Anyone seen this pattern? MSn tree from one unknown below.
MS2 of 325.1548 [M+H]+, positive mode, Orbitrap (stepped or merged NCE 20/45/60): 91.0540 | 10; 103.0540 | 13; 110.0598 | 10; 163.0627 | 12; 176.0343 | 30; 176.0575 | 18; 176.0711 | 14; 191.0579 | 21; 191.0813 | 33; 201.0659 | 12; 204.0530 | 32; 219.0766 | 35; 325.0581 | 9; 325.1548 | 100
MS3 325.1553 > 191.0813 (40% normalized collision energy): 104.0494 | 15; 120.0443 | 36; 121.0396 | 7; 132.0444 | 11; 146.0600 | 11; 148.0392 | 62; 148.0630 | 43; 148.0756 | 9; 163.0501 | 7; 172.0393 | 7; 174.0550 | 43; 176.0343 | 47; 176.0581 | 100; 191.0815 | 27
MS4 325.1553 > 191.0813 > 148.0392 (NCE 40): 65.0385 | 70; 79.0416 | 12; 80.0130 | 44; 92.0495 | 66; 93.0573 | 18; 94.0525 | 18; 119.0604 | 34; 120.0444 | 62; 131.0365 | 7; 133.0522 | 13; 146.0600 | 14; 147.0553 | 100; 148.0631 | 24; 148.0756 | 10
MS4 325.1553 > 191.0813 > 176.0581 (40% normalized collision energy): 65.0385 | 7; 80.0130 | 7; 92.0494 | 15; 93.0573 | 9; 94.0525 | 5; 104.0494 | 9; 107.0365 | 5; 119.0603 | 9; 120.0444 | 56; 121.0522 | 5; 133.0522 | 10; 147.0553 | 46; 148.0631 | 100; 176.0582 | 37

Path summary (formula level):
C19H21N2O3+ -(C9H10O)-> C10H11N2O2+ -(C2H5N)-> C8H6NO2+
C19H21N2O3+ -(C9H10O)-> C10H11N2O2+ -(CH3)-> C9H8N2O2+
Elemental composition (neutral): C19H20N2O3
Structure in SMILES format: COc1ccc2c(c1OC)C(C)=NC(Cc1ccccc1)C(=O)N2
